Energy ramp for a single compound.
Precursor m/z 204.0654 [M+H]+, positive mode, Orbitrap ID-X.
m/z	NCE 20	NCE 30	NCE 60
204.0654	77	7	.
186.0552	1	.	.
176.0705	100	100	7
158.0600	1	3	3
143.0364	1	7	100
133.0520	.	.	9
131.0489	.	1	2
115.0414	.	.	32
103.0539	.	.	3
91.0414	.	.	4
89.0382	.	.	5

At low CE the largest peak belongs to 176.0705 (C10H10NO2+); by high CE, 143.0364 (C9H5NO+) is largest.
1. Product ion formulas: 176.0705 C10H10NO2+; 143.0364 C9H5NO+; 115.0414 C8H5N+
2. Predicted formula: C11H9NO3
3. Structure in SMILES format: COc1nc(C(=O)O)cc2ccccc12
4. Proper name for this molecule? 1-methoxyisoquinoline-3-carboxylic acid
